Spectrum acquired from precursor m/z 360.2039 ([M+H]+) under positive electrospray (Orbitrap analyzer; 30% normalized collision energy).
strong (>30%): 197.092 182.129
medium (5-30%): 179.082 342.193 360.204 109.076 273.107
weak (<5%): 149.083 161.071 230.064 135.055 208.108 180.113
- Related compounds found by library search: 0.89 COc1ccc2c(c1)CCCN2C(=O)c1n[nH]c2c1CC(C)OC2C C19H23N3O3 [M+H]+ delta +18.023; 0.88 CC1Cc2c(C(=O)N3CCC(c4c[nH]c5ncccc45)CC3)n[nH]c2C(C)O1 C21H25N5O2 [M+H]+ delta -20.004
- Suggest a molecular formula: C18H25N5O3
- Which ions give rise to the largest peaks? 342.193 C18H24N5O2+; 182.129 C9H16N3O+; 179.082 C9H11N2O2+
- Key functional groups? amide, piperidine, pyrazole
- Inferred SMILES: Cc1noc(C2(C)CCN(C(=O)c3n[nH]c4c3CC(C)OC4C)CC2)n1
